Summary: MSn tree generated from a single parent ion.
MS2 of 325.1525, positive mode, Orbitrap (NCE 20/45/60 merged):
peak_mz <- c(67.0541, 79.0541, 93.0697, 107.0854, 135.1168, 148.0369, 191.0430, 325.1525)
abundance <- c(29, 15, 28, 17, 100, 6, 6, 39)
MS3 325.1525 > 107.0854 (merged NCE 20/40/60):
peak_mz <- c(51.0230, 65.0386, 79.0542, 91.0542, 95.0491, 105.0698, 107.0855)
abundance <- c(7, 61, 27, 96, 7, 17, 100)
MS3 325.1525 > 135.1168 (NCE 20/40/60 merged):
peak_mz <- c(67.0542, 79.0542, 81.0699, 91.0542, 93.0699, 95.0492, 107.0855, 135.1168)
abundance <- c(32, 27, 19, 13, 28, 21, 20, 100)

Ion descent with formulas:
C17H20F3N2O+ -(C9H9F3N2O)-> C8H11+
C17H20F3N2O+ -(C7H5F3N2O)-> C10H15+
{"adduct": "[M+H]+", "formula": "C17H19F3N2O", "smiles": "N(C(=O)NC12CC3CC(CC(C3)C1)C2)c1ccc(F)c(F)c1F"}
